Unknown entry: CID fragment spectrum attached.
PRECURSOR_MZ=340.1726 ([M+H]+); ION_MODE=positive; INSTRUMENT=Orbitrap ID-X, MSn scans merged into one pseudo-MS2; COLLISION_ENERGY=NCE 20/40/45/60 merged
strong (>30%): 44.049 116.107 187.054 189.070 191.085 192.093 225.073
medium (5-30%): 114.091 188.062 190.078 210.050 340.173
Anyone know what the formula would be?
C21H25NOS
What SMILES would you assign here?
c12cc(C)ccc1SCc1ccccc1C2OC1CCN(C)CC1
